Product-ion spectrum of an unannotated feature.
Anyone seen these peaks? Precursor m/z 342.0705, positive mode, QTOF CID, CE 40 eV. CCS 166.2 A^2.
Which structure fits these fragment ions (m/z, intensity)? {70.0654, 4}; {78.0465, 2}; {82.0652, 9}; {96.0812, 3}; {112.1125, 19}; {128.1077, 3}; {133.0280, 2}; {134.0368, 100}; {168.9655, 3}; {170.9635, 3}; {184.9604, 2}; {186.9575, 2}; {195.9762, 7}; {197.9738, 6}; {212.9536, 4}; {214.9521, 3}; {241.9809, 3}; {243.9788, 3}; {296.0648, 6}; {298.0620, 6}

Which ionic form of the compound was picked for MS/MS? [M+H]+. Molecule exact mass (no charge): 341.0627. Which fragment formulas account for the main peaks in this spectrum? 134.0368 C8H6O2+; 112.1125 C7H14N+; 82.0652 C5H8N+. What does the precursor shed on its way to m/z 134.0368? C7H15BrNO. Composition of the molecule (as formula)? C15H20BrNO3. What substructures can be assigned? carboxylic acid; alcohol; tertiary amine; benzene ring; piperidine; aryl bromide. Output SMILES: CCC1(O)CCN(C(C(=O)O)c2ccccc2Br)CC1.
